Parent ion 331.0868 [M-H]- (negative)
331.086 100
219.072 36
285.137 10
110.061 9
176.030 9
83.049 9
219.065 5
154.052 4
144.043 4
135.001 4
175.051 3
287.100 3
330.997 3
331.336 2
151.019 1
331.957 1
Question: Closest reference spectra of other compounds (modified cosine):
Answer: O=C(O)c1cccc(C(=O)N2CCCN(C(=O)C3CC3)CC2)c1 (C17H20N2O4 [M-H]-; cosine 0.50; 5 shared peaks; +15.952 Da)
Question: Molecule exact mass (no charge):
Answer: 332.0943
Question: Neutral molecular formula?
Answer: C15H16N4O3S
Question: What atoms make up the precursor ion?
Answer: C15H15N4O3S-
Question: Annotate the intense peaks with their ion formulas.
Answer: 219.072 C10H11N4S-, 176.030 C8H6N3S-, 154.052 C7H8NO3-, 110.061 C6H8NO-, 83.049 C5H7O-
Question: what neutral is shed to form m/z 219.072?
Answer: C5H4O3
Question: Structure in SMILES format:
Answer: O=C(O)C1CC1C(=O)N1CCN(c2ncnc3sccc23)CC1
Question: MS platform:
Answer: Bruker timsTOF Pro 2
Question: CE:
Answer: stepped 20/40/60 eV
Question: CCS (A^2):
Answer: 185.0
